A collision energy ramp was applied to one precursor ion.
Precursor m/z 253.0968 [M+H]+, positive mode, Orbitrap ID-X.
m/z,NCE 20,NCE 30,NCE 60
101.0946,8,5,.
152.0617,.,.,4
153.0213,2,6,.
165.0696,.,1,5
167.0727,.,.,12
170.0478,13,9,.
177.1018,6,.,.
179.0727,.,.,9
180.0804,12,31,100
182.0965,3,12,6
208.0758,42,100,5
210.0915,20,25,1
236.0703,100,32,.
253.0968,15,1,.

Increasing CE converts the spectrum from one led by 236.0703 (C15H10NO2+) to one led by 180.0804 (C13H10N+).
{"formula": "C15H12N2O2", "smiles": "N1(C(N)=O)c2ccccc2CC(=O)c2ccccc21", "name": "Oxcarbazepine"}
